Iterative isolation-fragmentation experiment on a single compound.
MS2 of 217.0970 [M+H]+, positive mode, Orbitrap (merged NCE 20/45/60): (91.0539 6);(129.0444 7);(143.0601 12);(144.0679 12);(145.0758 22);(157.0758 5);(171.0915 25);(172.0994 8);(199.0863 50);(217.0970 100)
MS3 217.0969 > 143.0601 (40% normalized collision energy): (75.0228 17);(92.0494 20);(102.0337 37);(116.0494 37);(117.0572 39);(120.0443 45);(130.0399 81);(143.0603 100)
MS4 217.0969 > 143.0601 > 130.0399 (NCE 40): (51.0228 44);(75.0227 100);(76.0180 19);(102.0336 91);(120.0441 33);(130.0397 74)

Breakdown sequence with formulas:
C12H13N2O2+ -(C3H6O2)-> C9H7N2+
{"formula": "C12H12N2O2", "smiles": "CC(Cc1cnc2ccccc2n1)C(=O)O", "name": "2-methyl-3-(quinoxalin-2-yl)propanoic acid"}
